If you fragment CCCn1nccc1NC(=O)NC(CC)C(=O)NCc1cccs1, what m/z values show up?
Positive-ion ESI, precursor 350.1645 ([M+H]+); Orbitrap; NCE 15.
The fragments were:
strong (>30%): 97.011 [C5H5S+] 152.082 [C7H10N3O+] 199.090 [C9H15N2OS+]
medium (5-30%): 115.087 [C5H11N2O+]
weak (<5%): 58.065 [C3H8N+]
